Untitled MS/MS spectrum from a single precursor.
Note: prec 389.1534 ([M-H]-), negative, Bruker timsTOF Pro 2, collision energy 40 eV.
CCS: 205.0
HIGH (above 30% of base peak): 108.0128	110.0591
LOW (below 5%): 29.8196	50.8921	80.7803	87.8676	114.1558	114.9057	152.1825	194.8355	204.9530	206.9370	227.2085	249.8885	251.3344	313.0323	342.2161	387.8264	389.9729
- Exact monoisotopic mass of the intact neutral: 390.1613
- Product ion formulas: 108.0128 C2H6NO2S-
- Peak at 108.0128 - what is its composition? C2H6NO2S-
- Write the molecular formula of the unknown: C20H26N2O4S
- Deduced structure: CC(C)c1ccc2c(c1)C(NC(=O)c1coc(S(=O)(=O)N(C)C)c1)CCC2
